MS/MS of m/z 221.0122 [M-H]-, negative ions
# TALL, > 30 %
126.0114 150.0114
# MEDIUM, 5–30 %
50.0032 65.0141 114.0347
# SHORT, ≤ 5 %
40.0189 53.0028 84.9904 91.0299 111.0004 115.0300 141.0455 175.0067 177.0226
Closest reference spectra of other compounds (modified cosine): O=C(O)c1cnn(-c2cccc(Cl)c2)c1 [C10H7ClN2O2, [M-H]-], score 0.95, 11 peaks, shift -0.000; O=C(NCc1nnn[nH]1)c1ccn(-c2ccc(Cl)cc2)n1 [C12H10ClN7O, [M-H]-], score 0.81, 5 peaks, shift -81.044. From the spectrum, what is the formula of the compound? C10H7ClN2O2. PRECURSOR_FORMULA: C10H6ClN2O2-. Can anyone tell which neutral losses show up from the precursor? CO2 (carbon dioxide) to 177.0226. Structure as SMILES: O=C(O)c1cnn(-c2ccc(Cl)cc2)c1. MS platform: Orbitrap ID-X. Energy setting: NCE 60.
